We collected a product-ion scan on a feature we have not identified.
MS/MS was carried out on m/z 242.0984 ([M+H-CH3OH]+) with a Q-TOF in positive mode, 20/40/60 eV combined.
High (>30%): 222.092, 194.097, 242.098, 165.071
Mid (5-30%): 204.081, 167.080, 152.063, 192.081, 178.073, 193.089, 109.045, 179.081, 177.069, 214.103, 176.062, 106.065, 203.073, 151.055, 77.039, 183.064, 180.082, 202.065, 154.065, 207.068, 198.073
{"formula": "C16H16FNO2", "smiles": "COCc1cccc(NC(=O)Cc2ccccc2F)c1"}
